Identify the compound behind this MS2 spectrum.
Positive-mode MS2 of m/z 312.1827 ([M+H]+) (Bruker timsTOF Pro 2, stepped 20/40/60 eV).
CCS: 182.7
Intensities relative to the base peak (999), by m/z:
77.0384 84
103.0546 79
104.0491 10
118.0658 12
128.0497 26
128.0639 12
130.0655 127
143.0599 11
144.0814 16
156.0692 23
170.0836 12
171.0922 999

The [M+H]+ assignment implies a neutral mass of 312.1827 - 1.0073 = 311.1754 Da.
Tolerance 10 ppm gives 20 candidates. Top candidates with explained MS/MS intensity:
C14H22FN5O2 -1.1 ppm, 24%
C17H21N5O +2.6 ppm, 97%
C9H25N7O3S +4.7 ppm, 74%
Looks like C17H21N5O is the answer: fragments fit, +2.6 ppm, RDBE 10.
Annotated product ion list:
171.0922 C11H11N2+, loss of C6H11N3O
77.0384 C6H5+, loss of C11H17N5O; phenyl
Possible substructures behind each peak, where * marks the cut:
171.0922 *Cc1cn(-c2ccccc2)nc1C
77.0384 *c1ccccc1
In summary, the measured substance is Cc1nn(-c2ccccc2)cc1CNc1nnc(C(C)(C)C)o1, of composition C17H21N5O.
